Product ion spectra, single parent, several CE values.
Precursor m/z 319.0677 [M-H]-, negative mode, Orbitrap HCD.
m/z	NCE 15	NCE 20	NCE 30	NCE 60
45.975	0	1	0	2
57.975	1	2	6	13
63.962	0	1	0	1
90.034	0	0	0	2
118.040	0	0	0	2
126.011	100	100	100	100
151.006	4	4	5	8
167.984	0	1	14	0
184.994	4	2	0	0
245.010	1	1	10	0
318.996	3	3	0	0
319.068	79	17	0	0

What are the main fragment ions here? 126.011 C6H5ClN-, 57.975 CNS-. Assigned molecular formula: C16H17ClN2OS. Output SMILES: COc1ccc(CCNC(=S)Nc2cccc(Cl)c2)cc1.
